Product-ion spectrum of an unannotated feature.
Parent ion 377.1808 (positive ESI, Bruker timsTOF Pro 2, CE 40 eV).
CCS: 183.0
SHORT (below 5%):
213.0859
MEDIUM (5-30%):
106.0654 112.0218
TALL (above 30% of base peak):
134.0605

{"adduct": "[M+H]+", "precursor_ion": "C19H26FN4OS+", "fragments": "213.0859 C10H14FN2S+; 134.0605 C8H8NO+; 112.0218 C5H6NS+; 106.0654 C7H8N+", "formula": "C19H25FN4OS", "rdbe": "9", "smiles": "Cc1nc(CN2CC(F)CC2CN(C)C(=O)CCc2ccccn2)cs1"}
